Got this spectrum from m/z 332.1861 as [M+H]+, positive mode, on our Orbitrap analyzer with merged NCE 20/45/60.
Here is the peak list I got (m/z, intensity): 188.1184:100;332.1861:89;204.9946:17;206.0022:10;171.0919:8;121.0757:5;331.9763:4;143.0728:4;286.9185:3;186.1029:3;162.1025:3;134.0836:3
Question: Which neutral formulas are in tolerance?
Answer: C9H23F2N7O4 (+2.6 ppm), C20H21N5 (-2.6 ppm), C9H26FN7O3S (-4.1 ppm); 14 CHNOPSFCl formulas within 5 ppm
Question: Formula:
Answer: C20H21N5
Question: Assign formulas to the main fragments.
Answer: 188.1184 C11H14N3+, 186.1029 C11H12N3+, 171.0919 C11H11N2+, 162.1025 C9H12N3+, 121.0757 C7H9N2+
Question: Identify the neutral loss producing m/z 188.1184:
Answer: C9H8N2
Question: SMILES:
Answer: c1ccc2c(N3CCN(c4ccc(C5CC5)nn4)CC3)ccnc2c1
Question: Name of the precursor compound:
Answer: 4-[4-(6-Cyclopropylpyridazin-3-yl)piperazin-1-yl]quinoline
